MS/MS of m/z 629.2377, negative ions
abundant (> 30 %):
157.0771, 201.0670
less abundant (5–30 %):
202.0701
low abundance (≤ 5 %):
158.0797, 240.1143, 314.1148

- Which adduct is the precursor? [2M-H]-
- Identify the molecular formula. C16H17N3O4
- What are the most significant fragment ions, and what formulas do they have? 157.0771 C10H9N2-
- Annotation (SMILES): Cc1cc(C(=O)N2CCOCC2C(=O)O)ccc1-n1cccn1
- Which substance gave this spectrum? 4-[3-methyl-4-(1H-pyrazol-1-yl)benzoyl]morpholine-3-carboxylic acid
- MS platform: Bruker timsTOF Pro 2
- CE: 60 eV
- CCS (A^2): 240.8
